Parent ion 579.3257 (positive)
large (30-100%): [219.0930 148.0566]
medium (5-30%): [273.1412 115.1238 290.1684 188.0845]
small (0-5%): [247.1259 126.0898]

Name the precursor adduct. [2M+H]+. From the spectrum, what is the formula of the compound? C16H20FN3O. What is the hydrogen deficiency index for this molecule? 8. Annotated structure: CC1(C)CNCCN1C(=O)Cc1c[nH]c2cc(F)ccc12. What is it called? 1-(2,2-dimethylpiperazin-1-yl)-2-(6-fluoro-1H-indol-3-yl)ethan-1-one. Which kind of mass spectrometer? Bruker timsTOF Pro 2. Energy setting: 60 eV. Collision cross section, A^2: 231.0.
